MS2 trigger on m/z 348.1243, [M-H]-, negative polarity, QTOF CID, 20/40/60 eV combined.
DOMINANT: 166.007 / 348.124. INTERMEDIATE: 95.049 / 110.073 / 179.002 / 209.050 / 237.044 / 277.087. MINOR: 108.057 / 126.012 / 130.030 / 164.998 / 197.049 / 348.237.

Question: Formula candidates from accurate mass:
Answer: C14H16F5N5 (-2.9 ppm), C16H20ClN5O2 (+2.9 ppm), C12H18F3N7S (+5.5 ppm), C11H17F6N5O (-6.2 ppm), C10H19N7O7 (-8.6 ppm); 74 CHNOPSFCl formulas within 10 ppm
Question: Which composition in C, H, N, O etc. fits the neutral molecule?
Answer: C16H20ClN5O2
Question: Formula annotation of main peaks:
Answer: 237.044 C11H10ClN2O2-, 166.007 C8H5ClNO-, 110.073 C5H8N3-
Question: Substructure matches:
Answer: amide, aniline nitrogen, benzene ring, pyrazole, aryl chloride
Question: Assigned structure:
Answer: CCNC(=O)c1ccc(Cl)cc1NCC(=O)Nc1cc(C)nn1C
